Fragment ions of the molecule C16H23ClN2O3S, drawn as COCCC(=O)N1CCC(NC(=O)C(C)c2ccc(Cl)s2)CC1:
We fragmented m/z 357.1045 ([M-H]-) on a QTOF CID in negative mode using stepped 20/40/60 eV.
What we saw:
mz,intensity,formula
109.011,15,C6H5S-
135.985,24,C6H2NOS-
274.079,2,
289.103,19,
306.105,48,C15H18N2O3S-
321.128,100,C16H21N2O3S-
325.079,40,C15H18ClN2O2S-
357.106,40,C16H22ClN2O3S-
